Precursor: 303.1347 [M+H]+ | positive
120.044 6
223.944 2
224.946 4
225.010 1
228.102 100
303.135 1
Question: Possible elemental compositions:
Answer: C16H24ClFS (+1.0 ppm), C16H18N2O4 (+2.5 ppm), C8H22N4O6S (+4.7 ppm); 19 CHNOPSFCl formulas within 5 ppm
Question: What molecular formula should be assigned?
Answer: C16H18N2O4
Question: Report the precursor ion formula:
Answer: C16H19N2O4+
Question: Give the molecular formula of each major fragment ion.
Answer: 228.102 C14H14NO2+, 120.044 C7H6NO+
Question: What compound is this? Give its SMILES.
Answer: O=C(O)CNC(=O)c1ccc(NC(=O)CC2C=CCC2)cc1
Question: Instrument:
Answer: Orbitrap ID-X
Question: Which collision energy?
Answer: NCE 15%
